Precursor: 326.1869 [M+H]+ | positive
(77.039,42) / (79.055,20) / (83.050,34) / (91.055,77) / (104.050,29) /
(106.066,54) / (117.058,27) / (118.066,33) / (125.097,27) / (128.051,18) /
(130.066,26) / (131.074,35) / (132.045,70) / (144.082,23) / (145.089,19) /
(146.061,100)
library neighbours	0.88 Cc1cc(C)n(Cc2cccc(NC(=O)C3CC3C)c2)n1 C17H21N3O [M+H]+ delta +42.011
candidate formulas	C19H23N3O2 (+1.8 ppm), C11H27N5O4S (+3.8 ppm), C13H28ClN3O4 (+8.6 ppm), C12H28N3O5P (+9.1 ppm); 26 CHNOPSFCl formulas within 10 ppm
formula	C19H23N3O2
fragments	146.061 C9H8NO+; 132.045 C8H6NO+; 106.066 C7H8N+; 91.055 C7H7+; 77.039 C6H5+
groups	amide, benzene ring, pyrimidine
smiles	CC1(C)C(C(=O)Nc2cccc(Cn3cccnc3=O)c2)C1(C)C
instrument	Bruker timsTOF Pro 2
collision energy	60 eV
ccs	188.7
